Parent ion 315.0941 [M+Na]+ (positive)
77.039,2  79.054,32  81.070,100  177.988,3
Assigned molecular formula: C12H15F3N2O3
Give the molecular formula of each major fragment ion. 81.070 C6H9+; 79.054 C6H7+
Annotation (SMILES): CC1(C)CCC(CNC(=O)c2ncoc2C(F)(F)F)O1
MS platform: Bruker timsTOF Pro 2
Which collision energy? 60 eV
Collision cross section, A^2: 166.3
